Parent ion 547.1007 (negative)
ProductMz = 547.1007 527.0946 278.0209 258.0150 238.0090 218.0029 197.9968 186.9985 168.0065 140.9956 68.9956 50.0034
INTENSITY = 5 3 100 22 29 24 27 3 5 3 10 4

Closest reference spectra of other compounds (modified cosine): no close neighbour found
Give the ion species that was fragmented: [M-H]-
Based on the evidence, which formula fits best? C23H16F8N4O3
What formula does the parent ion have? C23H15F8N4O3-
Tentative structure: CNC(=O)c1cc(Oc2ccc(NC(=O)Nc3cc(C(F)(C(F)(F)F)C(F)(F)F)ccc3F)cc2)ccn1
Molecule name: APS6-45
Instrument: Orbitrap ID-X, MSn scans merged into one pseudo-MS2
Collision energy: stepped or merged NCE 15/20/40/60
